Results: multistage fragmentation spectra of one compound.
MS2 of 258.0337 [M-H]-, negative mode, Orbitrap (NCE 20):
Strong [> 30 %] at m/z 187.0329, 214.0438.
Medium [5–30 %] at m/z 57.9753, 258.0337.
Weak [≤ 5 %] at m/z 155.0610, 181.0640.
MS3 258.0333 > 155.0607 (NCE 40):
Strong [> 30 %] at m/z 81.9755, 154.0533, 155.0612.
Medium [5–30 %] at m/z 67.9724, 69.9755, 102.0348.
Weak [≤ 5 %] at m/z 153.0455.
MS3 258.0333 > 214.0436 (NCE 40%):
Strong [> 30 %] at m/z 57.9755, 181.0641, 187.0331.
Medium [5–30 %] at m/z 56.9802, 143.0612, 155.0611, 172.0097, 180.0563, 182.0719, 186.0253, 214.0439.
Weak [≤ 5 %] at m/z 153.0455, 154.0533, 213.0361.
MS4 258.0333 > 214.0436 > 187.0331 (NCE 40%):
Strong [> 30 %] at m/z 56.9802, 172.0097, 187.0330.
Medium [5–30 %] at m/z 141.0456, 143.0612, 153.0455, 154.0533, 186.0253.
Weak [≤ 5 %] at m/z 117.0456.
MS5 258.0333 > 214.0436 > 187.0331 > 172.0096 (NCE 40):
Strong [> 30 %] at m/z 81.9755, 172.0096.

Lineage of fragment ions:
C12H8N3O2S- -(CO2)-> C11H8N3S- -(CHN)-> C10H7N2S- -(CH3)-> C9H4N2S-
- Top-ranked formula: C12H9N3O2S
- Connectivity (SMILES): C(=O)([O-])C[n+]1c(-c2cscn2)[nH]c2ccccc21
- Compound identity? [2-(1,3-thiazol-4-yl)-1H-benzimidazol-1-yl]acetic acid
